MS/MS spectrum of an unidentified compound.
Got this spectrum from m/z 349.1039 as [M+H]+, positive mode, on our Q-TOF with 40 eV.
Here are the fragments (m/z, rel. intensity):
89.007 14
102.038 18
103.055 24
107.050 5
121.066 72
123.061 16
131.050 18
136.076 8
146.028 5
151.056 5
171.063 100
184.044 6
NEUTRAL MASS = 348.0955
PRECURSOR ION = C14H19F2N2O4S+
FRAGMENTS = 171.063 C9H9F2O+, 89.007 C3H5OS+
FORMULA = C14H18F2N2O4S
RDBE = 6
GROUPS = amide, sulfonamide, benzene ring
SMILES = c1cc(OC(F)F)ccc1CCNC(=O)C1CCN(C)S1(=O)=O
